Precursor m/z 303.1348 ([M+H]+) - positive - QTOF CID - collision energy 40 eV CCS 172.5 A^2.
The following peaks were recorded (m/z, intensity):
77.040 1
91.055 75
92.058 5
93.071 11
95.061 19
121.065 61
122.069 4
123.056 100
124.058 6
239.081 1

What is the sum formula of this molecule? C16H18N2O4. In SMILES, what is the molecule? COC(=O)c1[nH]c(C)cc1NC(=O)Cc1ccccc1OC. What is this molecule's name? methyl 3-[2-(2-methoxyphenyl)acetamido]-5-methyl-1H-pyrrole-2-carboxylate.
